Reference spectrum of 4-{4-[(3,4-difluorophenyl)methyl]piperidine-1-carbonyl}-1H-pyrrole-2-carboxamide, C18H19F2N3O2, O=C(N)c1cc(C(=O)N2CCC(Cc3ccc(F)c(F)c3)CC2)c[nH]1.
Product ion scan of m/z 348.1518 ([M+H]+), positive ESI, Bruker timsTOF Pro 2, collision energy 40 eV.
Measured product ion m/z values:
120.0084	100
331.1255	42
127.0359	22
153.0511	6
238.1032	3
210.1100	2
